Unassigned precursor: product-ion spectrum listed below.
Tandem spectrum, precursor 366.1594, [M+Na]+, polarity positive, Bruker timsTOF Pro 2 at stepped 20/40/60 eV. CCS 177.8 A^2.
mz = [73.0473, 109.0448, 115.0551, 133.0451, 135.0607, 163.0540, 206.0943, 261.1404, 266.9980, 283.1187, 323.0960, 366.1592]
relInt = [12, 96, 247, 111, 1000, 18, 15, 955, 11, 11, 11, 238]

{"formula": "C19H22FN3O2", "smiles": "Cc1cc(CN2CCN(C(=O)C3(c4ccc(F)cc4)CC3)CC2)no1"}
